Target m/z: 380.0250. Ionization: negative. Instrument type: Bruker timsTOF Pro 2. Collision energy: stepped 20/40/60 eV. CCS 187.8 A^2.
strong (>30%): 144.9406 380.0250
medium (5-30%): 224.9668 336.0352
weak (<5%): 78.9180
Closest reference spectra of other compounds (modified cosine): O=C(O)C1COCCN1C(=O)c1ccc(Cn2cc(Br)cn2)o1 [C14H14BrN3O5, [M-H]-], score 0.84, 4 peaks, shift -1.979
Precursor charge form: [M-H]-
Which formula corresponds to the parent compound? C15H16BrN3O4
Degree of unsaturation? 9
Enter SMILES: O=C(O)C1CCCN(C(=O)c2ccc(Cn3cc(Br)cn3)o2)C1
Known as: 1-{5-[(4-bromo-1H-pyrazol-1-yl)methyl]furan-2-carbonyl}piperidine-3-carboxylic acid
